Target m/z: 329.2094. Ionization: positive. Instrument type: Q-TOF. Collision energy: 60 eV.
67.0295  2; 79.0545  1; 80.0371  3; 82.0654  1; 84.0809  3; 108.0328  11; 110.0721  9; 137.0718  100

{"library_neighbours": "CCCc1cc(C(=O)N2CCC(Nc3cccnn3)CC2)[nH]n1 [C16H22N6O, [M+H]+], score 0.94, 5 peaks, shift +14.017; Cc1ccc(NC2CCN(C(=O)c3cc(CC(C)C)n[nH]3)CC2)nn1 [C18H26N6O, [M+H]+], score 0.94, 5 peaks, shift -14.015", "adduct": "[M+H]+", "candidate_formulas": "C16H28F4O2 (-1.3 ppm), C17H24N6O (+2.9 ppm), C13H29FN2O6 (+3.5 ppm), C13H30ClFN4O2 (-6.1 ppm), C14H30F2N2O2S (+7.7 ppm); 24 CHNOPSFCl formulas within 10 ppm", "formula": "C17H24N6O", "fragments": "137.0718 C7H9N2O+; 110.0721 C5H8N3+; 84.0809 C5H10N+; 80.0371 C4H4N2+", "smiles": "CCCc1cc(C(=O)N2CCC(Nc3ccc(C)nn3)CC2)[nH]n1"}
